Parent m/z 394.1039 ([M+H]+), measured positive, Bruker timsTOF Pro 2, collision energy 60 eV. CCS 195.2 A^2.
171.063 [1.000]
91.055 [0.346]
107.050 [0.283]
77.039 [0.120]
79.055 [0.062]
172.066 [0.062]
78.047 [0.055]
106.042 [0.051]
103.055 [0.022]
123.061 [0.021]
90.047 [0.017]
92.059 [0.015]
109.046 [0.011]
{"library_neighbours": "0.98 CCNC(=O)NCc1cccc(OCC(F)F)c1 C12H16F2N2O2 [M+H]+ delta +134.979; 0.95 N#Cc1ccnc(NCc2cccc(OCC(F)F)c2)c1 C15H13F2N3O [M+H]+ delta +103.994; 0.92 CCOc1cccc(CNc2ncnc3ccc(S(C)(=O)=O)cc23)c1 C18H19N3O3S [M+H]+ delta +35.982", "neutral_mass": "393.0959", "candidate_formulas": "C13H29ClNO4PS2 (+0.5 ppm), C18H17F2N3O3S (+1.9 ppm), C11H17F5N5O3P (-5.8 ppm), C15H13F2N7O4 (-7.8 ppm); 160 CHNOPSFCl formulas within 10 ppm", "formula": "C18H17F2N3O3S", "fragments": "171.063 C9H9F2O+, 79.055 C6H7+", "groups": "sulfone; benzene ring; pyrimidine", "smiles": "CS(=O)(=O)c1ccc2ncnc(NCc3cccc(OCC(F)F)c3)c2c1"}
